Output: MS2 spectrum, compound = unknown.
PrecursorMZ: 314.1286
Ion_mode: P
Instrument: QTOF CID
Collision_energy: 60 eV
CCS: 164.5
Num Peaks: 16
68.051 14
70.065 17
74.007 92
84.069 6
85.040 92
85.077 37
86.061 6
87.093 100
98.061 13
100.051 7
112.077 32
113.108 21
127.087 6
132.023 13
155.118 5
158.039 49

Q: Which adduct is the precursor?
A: [M+H]+
Q: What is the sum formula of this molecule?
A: C12H19N5O3S
Q: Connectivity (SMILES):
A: CC(=O)N1CCN(C(=O)C(C)Sc2n[nH]c(=O)n2C)CC1
